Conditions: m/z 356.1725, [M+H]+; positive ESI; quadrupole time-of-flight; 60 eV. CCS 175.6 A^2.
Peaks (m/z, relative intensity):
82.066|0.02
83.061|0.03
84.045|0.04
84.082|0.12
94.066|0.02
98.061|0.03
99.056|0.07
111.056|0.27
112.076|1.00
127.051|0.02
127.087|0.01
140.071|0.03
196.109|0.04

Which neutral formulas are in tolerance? C11H27ClN7O2P (0.0 ppm), C18H21N5O3 (+2.2 ppm), C14H29NO7S (-3.5 ppm), C11H26N5O6P (+8.9 ppm), C15H23ClFN7 (-9.9 ppm); 46 CHNOPSFCl formulas within 10 ppm
Formula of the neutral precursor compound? C18H21N5O3
Substructures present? tertiary amine, benzene ring, morpholine
Any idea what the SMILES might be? Cc1nnc(C2CN(Cc3nc(Cc4ccccc4)no3)CC(C)O2)o1
